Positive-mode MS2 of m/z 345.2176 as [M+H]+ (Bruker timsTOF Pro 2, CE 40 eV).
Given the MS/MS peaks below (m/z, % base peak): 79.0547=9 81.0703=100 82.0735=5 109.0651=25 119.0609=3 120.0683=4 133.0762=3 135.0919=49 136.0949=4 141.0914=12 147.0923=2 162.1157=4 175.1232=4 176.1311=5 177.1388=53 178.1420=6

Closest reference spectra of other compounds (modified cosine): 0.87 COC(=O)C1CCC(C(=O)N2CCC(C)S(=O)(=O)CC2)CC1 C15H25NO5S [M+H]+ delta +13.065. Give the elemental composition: C20H28N2O3. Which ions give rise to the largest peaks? 177.1388 C11H17N2+; 176.1311 C11H16N2+; 175.1232 C11H15N2+; 141.0914 C8H13O2+; 135.0919 C8H11N2+; 109.0651 C7H9O+; 81.0703 C6H9+; 79.0547 C6H7+. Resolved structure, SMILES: c1cccc2c1N(C(=O)C1CCC(C(=O)OC)CC1)C(C)CCN2C.
